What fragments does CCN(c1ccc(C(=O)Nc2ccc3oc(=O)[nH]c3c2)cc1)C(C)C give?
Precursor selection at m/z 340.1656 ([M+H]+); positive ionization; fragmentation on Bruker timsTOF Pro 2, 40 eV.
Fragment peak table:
major (30-100%): [120.045 [C7H6NO+] 148.076 [C9H10NO+]]
moderate (5-30%): [94.066 [C6H8N+] 120.082 [C8H10N+] 122.097 [C8H12N+] 149.035 [C7H5N2O2+] 298.119 [C16H16N3O3+]]
minor (0-5%): [92.050 [C6H6N+] 93.058 [C6H7N+] 190.123 [C12H16NO+] 270.088 [C14H12N3O3+]]
